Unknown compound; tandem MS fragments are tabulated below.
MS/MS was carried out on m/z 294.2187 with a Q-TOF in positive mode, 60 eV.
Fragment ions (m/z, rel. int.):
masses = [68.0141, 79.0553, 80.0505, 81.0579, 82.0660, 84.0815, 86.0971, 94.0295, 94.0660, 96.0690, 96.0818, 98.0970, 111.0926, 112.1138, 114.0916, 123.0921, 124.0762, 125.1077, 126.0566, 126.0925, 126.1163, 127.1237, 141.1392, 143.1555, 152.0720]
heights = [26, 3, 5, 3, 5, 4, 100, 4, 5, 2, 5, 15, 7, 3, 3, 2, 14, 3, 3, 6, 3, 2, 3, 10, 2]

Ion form [M+H]+; neutral M computed as 294.2187 - 1.0073 = 293.2114.
10 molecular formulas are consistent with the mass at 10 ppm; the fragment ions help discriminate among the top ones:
C9H27N9S +1.4 ppm, 74%
C16H27N3O2 +3.7 ppm, 100%
C11H28ClN7 +6.7 ppm, 63%
C11H25F2N7 -8.6 ppm, 79%
C9H24FN9O +9.0 ppm, 74%
With C16H27N3O2, the peak at m/z 68.0141 becomes C3H2NO+; with C11H25F2N7 it stays unassigned.
Highest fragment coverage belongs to C16H27N3O2, which deviates by +3.7 ppm and has RDBE 5.
With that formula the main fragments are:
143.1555 C8H19N2+, loss of C8H9NO2
124.0762 C7H10NO+, loss of C9H18N2O
98.0970 C6H12N+, loss of C10H16N2O2
86.0971 C5H12N+, loss of C11H16N2O2
68.0141 C3H2NO+, loss of C13H26N2O
These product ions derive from CCC(C)c1cc(C(=O)N2CC(C)N(CC)CC2C)on1, molecular formula C16H27N3O2.
